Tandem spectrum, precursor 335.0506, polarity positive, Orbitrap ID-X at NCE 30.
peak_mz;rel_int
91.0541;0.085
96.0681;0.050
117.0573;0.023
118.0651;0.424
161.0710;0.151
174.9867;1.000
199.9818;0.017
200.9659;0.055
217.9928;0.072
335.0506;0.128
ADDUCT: [M+H]+
FORMULA: C14H15BrN4O
NAME: 4-bromo-1,3-dimethyl-N'-(2-methylbenzylidene)-1H-pyrazole-5-carbohydrazide
SMILES: Cc1ccccc1C=NNC(=O)c1c(Br)c(C)nn1C
